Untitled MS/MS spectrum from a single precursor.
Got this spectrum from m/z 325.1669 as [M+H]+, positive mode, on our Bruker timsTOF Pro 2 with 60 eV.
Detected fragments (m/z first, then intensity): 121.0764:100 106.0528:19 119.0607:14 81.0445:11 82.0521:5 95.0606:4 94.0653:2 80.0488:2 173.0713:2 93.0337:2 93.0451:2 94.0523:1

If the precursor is [M+H]+, then M = 325.1669 - 1.0073 = 324.1596 Da.
Taking C18H20N4O2 from the 33 candidates at 10 ppm (+3.1 ppm error, RDBE 11).
Fragment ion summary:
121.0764 C7H9N2+, loss of C11H12N2O2
119.0607 C7H7N2+, loss of C11H14N2O2
106.0528 C6H6N2+, loss of C12H15N2O2
95.0606 C5H7N2+, loss of C13H14N2O2
82.0521 C4H6N2+, loss of C14H15N2O2
81.0445 C4H5N2+, loss of C14H16N2O2
Bond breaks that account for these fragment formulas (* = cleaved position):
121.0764 *C1CCCc2nccn21
119.0607 *C1CCCc2nccn21
106.0528 *CCCc1nccn1*
95.0606 *CCc1nccn1*
Confirmed: CCCOc1cccc(-c2noc(C3CCCc4nccn43)n2)c1 (C18H20N4O2).
Stereochemistry: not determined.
